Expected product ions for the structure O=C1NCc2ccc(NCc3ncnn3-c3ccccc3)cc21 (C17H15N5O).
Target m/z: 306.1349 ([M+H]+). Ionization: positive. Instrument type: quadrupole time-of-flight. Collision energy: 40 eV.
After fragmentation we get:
ms2 <- data.frame(mz_values = c(77.040, 91.055, 104.050, 118.066, 119.062, 131.061, 133.053, 133.077, 143.061, 146.072, 158.073, 161.072),
  intensity_values = c(26, 30, 40, 30, 45, 65, 25, 23, 32, 1000, 88, 474))
Ion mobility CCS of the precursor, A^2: 172.1
